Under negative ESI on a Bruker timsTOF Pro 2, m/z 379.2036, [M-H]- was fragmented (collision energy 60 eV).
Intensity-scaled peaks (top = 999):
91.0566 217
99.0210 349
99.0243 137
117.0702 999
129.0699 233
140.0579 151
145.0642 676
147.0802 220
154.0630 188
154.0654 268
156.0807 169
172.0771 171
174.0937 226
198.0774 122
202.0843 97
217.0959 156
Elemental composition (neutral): C23H28N2O3. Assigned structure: Cc1ccc(CC(CO)CNC(=O)CNC(=O)c2ccc3c(c2)CCC3)cc1.
